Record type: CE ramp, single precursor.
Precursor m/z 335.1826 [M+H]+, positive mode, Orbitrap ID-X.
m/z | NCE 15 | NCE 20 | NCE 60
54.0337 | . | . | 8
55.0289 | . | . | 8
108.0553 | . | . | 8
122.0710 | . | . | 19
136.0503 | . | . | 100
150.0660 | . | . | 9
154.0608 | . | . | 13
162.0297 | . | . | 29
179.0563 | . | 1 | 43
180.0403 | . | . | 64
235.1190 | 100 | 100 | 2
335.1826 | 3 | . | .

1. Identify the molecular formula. C15H22N6O3
2. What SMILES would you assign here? CCCCn1c(=O)[nH]c(=O)c2c1nc(CN1CCNC(=O)C1)n2C
